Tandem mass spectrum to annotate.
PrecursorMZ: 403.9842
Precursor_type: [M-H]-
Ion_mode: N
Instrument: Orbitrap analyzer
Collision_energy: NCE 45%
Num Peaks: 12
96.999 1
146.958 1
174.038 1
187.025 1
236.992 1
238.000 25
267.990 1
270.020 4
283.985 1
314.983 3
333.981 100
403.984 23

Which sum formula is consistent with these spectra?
C13H9F6NO3S2
Candidate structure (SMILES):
O=S(=O)(Nc1ccc(C(O)(C(F)(F)F)C(F)(F)F)cc1)c1cccs1
